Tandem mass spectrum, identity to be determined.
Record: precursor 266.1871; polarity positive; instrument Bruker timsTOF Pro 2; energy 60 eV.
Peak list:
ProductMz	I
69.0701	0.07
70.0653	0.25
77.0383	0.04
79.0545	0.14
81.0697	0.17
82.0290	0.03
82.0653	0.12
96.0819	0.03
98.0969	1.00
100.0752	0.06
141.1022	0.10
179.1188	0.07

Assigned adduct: [M+H]+. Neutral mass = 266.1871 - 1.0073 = 265.1798 Da.
Within 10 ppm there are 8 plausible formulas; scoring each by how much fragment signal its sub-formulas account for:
C7H23N9S +0.4 ppm, 90%
C14H23N3O2 +3.0 ppm, 100%
C7H20FN9O +8.8 ppm, 90%
With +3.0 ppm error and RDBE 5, C14H23N3O2 fits the fragments better than the alternatives.
Peak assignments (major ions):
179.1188 C10H15N2O+, loss of morpholine (C4H9NO)
141.1022 C7H13N2O+, loss of C7H11NO
100.0752 C5H10NO+, loss of C9H14N2O; methylene-morpholinium
98.0969 C6H12N+, loss of C8H12N2O2
82.0653 C5H8N+, loss of C9H16N2O2
81.0697 C6H9+, loss of C8H15N3O2
79.0545 C6H7+, loss of C8H17N3O2
70.0653 C4H8N+, loss of C10H16N2O2
69.0701 C5H9+, loss of C9H15N3O2
Fragment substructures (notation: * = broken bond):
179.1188 *CC1CCCCN1C(=O)NCC#C
100.0752 *CN1CCOCC1
98.0969 *CC1CCCCN1*
82.0653 *C1CCCCN1*
Which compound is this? 2-[(morpholin-4-yl)methyl]-N-(prop-2-yn-1-yl)piperidine-1-carboxamide, C14H23N3O2, SMILES C#CCNC(=O)N1CCCCC1CN1CCOCC1.
